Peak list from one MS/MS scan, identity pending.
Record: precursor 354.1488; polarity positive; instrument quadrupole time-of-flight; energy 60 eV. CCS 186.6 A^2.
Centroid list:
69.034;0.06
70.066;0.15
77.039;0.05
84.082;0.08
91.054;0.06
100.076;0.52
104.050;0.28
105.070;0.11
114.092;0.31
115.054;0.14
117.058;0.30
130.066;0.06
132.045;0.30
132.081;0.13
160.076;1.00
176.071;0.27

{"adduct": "[M+H]+", "formula": "C16H23N3O4S", "smiles": "O=C1CCCN1c1ccc(S(=O)(=O)NCCN2CCOCC2)cc1"}
